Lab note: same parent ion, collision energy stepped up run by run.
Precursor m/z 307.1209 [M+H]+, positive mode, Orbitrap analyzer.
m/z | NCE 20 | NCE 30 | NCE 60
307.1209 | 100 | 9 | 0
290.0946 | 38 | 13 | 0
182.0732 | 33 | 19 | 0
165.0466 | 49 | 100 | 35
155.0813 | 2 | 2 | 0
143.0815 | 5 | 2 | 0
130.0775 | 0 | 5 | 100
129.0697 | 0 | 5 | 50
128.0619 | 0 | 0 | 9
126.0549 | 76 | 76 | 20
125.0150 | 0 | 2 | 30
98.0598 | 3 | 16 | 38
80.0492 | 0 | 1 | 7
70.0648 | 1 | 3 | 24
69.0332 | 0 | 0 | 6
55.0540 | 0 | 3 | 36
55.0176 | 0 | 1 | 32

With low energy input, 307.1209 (C16H20ClN2O2+) is the prominent product ion; with high energy input, 130.0775 (C10H10+) is.
fragments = 290.0946 C16H17ClNO2+, 182.0732 C10H13ClN+, 165.0466 C10H10Cl+, 130.0775 C10H10+, 129.0697 C10H9+, 126.0549 C6H8NO2+, 125.0150 C7H6Cl+, 98.0598 C5H8NO+
formula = C16H19ClN2O2
smiles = O=C(C1CCNC(=O)C1)N1CCCC1c1ccc(Cl)cc1
